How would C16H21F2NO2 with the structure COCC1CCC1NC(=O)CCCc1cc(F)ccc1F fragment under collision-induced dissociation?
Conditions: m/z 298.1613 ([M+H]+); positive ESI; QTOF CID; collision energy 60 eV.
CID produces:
strong (>30%): 127.036 [C7H5F2+]
medium (5-30%): 101.020 107.030 [C7H4F+]
weak (<5%): 84.081 [C5H10N+]
